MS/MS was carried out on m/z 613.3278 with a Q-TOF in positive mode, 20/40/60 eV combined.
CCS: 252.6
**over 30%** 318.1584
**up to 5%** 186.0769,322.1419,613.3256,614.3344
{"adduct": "[2M+Na]+", "formula": "C18H21N3O", "fragments": "318.1584 C18H21N3NaO+"}
